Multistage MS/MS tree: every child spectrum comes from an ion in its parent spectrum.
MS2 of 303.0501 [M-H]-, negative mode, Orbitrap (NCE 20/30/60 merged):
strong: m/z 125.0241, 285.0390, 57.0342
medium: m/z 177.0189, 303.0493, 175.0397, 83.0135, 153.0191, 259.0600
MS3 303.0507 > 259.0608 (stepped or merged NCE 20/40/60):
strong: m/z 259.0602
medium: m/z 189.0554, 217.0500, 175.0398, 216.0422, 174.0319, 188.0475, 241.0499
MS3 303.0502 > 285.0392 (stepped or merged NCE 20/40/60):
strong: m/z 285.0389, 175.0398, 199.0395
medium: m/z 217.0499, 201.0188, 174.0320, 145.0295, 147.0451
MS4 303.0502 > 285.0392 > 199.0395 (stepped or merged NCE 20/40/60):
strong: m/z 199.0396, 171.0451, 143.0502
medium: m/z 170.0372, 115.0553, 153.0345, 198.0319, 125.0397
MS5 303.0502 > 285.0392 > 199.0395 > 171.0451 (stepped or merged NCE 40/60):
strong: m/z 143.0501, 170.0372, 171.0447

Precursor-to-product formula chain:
C15H11O7- -(CO2)-> C14H11O5-
C15H11O7- -(H2O)-> C15H9O6- -(C3H2O3)-> C12H7O3- -(CO)-> C11H7O2-
FORMULA	C15H12O7
CLASS	Flavans
NP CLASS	Shikimates and Phenylpropanoids > Flavonoids
SMILES	Oc1cc(O)c2c(c1)OC(c1ccc(O)c(O)c1)C(O)C2=O
NAME	Taxifolin
